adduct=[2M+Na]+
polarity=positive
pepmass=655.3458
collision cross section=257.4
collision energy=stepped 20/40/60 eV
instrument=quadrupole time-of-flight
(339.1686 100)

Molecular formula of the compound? C18H24N2O3. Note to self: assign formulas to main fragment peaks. 339.1686 C18H24N2NaO3+.
